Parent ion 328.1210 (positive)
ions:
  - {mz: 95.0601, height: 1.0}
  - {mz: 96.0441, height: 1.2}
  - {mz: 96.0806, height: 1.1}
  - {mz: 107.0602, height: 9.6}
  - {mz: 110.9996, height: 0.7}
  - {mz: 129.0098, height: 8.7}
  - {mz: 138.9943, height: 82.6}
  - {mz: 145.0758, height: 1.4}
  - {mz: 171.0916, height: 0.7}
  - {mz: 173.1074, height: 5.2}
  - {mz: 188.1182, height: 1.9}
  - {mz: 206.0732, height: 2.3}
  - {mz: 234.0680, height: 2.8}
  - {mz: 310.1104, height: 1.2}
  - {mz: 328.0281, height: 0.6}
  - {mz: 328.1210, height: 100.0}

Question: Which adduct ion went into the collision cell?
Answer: [M+H]+
Question: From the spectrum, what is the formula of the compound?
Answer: C18H18ClN3O
Question: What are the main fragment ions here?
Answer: 173.1074 C11H13N2+, 138.9943 C7H4ClO+, 107.0602 C6H7N2+
Question: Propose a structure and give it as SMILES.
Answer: O=C(c1cccc(Cl)c1)N1CCC2CN(c3ccccn3)CC21
Question: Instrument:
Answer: Orbitrap ID-X
Question: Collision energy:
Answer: merged NCE 20/45/60
